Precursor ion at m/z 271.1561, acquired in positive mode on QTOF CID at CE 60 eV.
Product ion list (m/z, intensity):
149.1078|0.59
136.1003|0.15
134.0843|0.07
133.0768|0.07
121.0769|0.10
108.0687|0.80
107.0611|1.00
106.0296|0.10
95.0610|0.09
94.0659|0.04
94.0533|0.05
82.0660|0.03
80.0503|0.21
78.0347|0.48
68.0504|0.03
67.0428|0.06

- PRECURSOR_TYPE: [M+H]+
- So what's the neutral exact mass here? 270.1481
- Report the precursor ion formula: C15H19N4O+
- Note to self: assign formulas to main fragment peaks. 149.1078 C9H13N2+; 136.1003 C8H12N2+; 121.0769 C7H9N2+; 108.0687 C6H8N2+; 107.0611 C6H7N2+; 106.0296 C6H4NO+; 80.0503 C5H6N+; 78.0347 C5H4N+
- Which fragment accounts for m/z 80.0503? C5H6N+
- Which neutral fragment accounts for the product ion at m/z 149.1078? C6H6N2O
- Candidate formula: C15H18N4O
- RDB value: 9
- Functional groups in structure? amide; pyridine; imidazole
- Can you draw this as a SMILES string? n12cc(CCNC(=O)c3cccnc3)nc1CCCC2
